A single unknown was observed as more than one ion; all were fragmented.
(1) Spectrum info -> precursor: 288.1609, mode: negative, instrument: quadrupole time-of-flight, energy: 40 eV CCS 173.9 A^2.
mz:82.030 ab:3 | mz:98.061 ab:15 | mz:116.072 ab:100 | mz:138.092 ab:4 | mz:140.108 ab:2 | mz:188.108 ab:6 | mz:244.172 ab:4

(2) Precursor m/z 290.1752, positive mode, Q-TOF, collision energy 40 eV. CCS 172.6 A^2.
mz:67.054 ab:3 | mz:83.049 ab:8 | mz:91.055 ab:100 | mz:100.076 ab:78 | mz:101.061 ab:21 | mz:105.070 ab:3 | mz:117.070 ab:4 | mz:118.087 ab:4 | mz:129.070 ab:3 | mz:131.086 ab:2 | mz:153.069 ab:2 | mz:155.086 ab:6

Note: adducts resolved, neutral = 289.1682 from 288.1609 as [M-H]-; 289.1679 from 290.1752 as [M+H]+.
{"formula": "C17H23NO3", "fragments": "from the [M+H]+ precursor, 155.086 C12H11+; 101.061 C5H9O2+; 100.076 C5H10NO+; 91.055 C7H7+; 83.049 C5H7O+", "smiles": "CC(CCC(=O)O)NC(=O)CC1CC(c2ccccc2)C1"}
